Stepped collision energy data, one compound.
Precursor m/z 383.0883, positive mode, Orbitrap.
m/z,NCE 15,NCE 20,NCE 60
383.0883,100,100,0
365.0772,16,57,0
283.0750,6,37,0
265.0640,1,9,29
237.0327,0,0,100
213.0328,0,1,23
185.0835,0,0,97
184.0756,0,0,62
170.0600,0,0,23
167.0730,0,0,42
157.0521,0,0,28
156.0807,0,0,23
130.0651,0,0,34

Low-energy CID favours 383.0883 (C14H18F3N2O5S+), whereas high-energy CID favours 237.0327 (C10H9N2O3S+).
adduct: [M+H]+
formula: C14H17F3N2O5S
smiles: NS(=O)(=O)c1ccc(N2CCCC(OCC(F)(F)F)C2)c(C(=O)O)c1
name: 5-sulfamoyl-2-[3-(2,2,2-trifluoroethoxy)piperidin-1-yl]benzoic acid
